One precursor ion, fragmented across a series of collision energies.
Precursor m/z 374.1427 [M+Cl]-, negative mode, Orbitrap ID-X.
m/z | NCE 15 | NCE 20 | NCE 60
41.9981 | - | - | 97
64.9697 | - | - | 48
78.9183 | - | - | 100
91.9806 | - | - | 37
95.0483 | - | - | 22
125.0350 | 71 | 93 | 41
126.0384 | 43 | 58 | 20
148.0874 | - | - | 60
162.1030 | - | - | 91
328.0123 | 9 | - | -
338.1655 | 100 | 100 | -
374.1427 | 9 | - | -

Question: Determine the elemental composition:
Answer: C15H25N5O2S
Question: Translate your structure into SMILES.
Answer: Cc1nc(C2CN(S(=O)(=O)N3CCCCC3)CC2C2CC2)n[nH]1
